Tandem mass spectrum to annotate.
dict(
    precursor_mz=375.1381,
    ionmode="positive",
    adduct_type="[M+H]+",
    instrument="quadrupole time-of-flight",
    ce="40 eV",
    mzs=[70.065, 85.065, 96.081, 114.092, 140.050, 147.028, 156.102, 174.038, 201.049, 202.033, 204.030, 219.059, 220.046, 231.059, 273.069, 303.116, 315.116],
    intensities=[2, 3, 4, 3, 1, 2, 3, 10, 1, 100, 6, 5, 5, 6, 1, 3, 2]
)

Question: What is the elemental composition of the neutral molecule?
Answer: C19H22N2O4S
Question: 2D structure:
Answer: Cc1ccccc1-c1nc(C(=O)N(CCC(=O)O)CC2CCCO2)cs1
